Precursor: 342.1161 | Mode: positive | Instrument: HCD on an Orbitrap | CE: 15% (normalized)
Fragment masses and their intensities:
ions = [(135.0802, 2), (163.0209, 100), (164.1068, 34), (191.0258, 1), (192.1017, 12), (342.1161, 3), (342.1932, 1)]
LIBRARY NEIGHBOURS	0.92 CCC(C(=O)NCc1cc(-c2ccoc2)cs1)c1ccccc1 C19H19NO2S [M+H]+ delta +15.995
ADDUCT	[M+H]+
FORMULA	C19H19NO3S
FRAGMENTS	192.1017 C11H14NO2+, 164.1068 C10H14NO+, 163.0209 C9H7OS+
GROUPS	amide; benzene ring; furan; thiophene
SMILES	CCOc1ccc(CC(=O)NCc2cc(-c3ccco3)cs2)cc1
